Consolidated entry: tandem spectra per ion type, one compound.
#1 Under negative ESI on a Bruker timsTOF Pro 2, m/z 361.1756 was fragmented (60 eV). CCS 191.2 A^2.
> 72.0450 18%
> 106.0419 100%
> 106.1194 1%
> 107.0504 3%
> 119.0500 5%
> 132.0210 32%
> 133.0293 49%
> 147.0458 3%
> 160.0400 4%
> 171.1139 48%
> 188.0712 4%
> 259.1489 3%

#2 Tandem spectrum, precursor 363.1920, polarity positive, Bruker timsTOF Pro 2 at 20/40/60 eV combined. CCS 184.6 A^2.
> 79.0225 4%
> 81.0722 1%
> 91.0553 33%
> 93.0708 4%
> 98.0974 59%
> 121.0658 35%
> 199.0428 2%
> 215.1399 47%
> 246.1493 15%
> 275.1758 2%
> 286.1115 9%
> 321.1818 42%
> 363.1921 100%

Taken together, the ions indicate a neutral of 362.1829 from 361.1756 as [M-H]-; 362.1847 from 363.1920 as [M+H]+.
What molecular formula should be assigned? C19H26N2O5. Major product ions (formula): from the [M-H]- precursor, 171.1139 C8H15N2O2-, 133.0293 C8H5O2-, 132.0210 C8H4O2-, 106.0419 C7H6O-, 72.0450 C3H6NO-. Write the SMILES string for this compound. COc1ccccc1CC(=O)N1CCCC(N(CC(=O)O)C(C)=O)CC1.
